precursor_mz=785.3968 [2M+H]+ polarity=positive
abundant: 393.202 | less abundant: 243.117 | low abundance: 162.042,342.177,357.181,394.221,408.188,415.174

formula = C18H30F2N2O3S
instrument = Bruker timsTOF Pro 2
collision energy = stepped 20/40/60 eV
ccs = 259.9
